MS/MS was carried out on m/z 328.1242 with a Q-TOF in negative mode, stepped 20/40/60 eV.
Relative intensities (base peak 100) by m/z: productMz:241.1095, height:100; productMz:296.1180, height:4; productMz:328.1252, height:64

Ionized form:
[M-H]-
Provide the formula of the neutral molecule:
C16H19N5OS
Ion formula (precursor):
C16H18N5OS-
SMILES:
CCc1nsc(NC(c2cccc(OC)c2)c2nccn2C)n1
